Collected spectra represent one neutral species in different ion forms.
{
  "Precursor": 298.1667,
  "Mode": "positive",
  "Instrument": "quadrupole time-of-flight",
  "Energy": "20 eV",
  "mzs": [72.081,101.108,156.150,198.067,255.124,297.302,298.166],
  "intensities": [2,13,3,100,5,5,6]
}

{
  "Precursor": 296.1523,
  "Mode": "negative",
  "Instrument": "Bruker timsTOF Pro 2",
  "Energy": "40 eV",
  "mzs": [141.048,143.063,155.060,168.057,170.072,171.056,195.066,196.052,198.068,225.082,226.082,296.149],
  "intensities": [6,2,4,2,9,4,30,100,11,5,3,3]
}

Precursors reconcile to 297.1594 from 298.1667 as [M+H]+, 297.1596 from 296.1523 as [M-H]-.
FORMULA	C16H19N5O
FRAGMENTS	from the [M-H]- precursor, 198.068 C11H8N3O-; 196.052 C11H6N3O-; 195.066 C11H7N4-; 170.072 C10H8N3-; 155.060 C10H7N2-
SMILES	CN(C)C1CN(C(=O)Nc2cnc(-c3ccccc3)nc2)C1
